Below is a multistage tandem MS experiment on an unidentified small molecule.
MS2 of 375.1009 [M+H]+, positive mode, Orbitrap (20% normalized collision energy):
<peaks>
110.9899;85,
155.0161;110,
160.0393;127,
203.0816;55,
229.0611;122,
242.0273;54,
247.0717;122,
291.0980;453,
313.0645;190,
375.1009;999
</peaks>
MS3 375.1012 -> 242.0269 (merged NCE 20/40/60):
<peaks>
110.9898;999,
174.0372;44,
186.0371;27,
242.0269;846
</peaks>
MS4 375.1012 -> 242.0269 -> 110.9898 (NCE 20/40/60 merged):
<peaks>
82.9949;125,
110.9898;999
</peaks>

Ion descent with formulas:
C18H19N2O5S+ -(C5H11NO3)-> C13H8NO2S+ -(C8H5NO)-> C5H3OS+
{"formula": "C18H18N2O5S", "smiles": "c1(C(=O)C2=C(O)C(=O)N(CCOCCO)C2c2ccccn2)cccs1"}
